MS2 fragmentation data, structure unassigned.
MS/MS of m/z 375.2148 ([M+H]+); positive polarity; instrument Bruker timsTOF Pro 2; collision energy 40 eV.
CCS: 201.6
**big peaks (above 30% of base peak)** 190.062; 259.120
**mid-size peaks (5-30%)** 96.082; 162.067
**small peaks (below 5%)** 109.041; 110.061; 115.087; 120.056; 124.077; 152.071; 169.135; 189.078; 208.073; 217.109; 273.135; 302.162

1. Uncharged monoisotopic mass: 374.2066
2. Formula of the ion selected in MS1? C18H27N6O3+
3. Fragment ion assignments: 259.120 C13H15N4O2+, 190.062 C9H8N3O2+, 96.082 C6H10N+
4. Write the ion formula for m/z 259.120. C13H15N4O2+
5. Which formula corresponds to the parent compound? C18H26N6O3
6. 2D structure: Cc1oc(-c2cnn(C)c2)nc1C(=O)NC1CCN(CC(=O)N(C)C)CC1
